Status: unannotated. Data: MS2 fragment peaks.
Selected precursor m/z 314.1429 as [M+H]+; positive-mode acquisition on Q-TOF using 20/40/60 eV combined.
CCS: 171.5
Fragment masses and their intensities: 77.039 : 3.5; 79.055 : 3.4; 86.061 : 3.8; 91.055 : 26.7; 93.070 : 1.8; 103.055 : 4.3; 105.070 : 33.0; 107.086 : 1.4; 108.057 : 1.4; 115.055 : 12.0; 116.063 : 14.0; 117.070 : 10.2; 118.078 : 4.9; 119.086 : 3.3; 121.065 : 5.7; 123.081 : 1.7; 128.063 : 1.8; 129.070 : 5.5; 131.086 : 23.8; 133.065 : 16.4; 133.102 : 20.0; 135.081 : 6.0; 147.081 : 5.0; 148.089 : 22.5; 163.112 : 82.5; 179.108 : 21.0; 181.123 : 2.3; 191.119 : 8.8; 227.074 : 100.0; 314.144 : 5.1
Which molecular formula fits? C15H23NO4S
Structure, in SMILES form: COc1cc(C)c(S(=O)(=O)N2CCOCC2)cc1C(C)C
What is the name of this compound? 4-[4-methoxy-2-methyl-5-(propan-2-yl)benzenesulfonyl]morpholine
